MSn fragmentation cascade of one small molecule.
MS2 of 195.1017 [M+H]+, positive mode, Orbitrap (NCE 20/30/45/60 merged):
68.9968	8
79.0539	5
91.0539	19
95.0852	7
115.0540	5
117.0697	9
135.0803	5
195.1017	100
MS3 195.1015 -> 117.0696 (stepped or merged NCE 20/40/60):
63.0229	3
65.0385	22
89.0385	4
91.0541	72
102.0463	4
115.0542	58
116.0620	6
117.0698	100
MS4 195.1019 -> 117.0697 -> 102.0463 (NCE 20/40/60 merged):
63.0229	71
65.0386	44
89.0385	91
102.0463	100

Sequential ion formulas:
C11H15O3+ -(C2H6O3)-> C9H9+ -(CH3)-> C8H6+
{"formula": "C11H14O3", "class": "Organoheterocyclic compounds > Pyrans > Pyranones and derivatives", "smiles": "CCC=Cc1c(OC)cc(=O)oc1C", "name": "5-[(E)-but-1-enyl]-4-methoxy-6-methylpyran-2-one"}
